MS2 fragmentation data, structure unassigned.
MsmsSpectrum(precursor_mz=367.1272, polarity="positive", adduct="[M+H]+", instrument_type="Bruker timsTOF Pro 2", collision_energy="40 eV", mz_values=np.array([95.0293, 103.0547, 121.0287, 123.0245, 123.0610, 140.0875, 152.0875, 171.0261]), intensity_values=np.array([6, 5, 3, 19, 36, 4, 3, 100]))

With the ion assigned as [M+H]+, the free molecule has mass 367.1272 - 1.0073 = 366.1199.
Mass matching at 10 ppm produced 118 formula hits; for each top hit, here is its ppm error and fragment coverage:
C13H15FN8O4 -0.3 ppm, 100%
C15H18F4N2O4 -0.9 ppm, 100%
C18H17F3N2O3 +2.2 ppm, 100%
C15H22Cl2F2N4 +2.6 ppm, 100%
The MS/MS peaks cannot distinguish C18H17F3N2O3 from C13H15FN8O4. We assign C18H17F3N2O3 (+2.2 ppm error, RDBE 10).
Can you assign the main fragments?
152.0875 C9H11FN+, loss of C9H7F2NO3
140.0875 C8H11FN+, loss of C10H7F2NO3
123.0610 C8H8F+, loss of C10H10F2N2O3
123.0245 C7H4FO+, loss of C11H14F2N2O2
103.0547 C8H7+, loss of C10H11F3N2O3
95.0293 C6H4F+, loss of C12H14F2N2O3
The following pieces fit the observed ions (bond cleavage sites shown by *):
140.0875 *NCCc1ccccc1F
123.0610 *CCc1ccccc1F
103.0547 *CCc1ccccc1*
95.0293 *c1ccccc1F
Candidate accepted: O=C(CNC(=O)c1ccccc1OC(F)F)NCCc1ccccc1F, C18H17F3N2O3.
